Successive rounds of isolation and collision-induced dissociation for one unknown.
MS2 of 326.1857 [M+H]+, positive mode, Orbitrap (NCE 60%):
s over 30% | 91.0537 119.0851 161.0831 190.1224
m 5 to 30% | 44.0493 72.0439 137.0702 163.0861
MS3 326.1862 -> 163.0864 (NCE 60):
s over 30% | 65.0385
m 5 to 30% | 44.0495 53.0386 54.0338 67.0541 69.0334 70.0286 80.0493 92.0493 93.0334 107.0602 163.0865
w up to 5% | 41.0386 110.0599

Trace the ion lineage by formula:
C19H24N3O2+ -(C10H13NO)-> C9H11N2O+
Formula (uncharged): C19H23N3O2. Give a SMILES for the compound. C(Cn1cnc(C2CC2)cc1=O)NC(=O)C(CC)c1ccccc1.
